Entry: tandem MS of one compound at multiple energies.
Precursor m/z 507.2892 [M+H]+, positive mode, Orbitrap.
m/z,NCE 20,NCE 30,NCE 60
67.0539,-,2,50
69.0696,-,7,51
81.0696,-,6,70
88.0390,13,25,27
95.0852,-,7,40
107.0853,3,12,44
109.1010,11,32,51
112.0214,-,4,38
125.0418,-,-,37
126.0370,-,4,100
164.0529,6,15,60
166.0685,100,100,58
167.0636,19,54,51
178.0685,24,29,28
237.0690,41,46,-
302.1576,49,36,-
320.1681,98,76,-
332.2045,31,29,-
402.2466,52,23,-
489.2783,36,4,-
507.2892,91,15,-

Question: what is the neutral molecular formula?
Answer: C27H42N2O5S
Question: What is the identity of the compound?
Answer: Ixabepilone
Question: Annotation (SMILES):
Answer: C1CCC(C)C(O)C(C)C(=O)C(C)(C)C(O)CC(=O)NC(C(C)=Cc2csc(C)n2)CC2OC12C
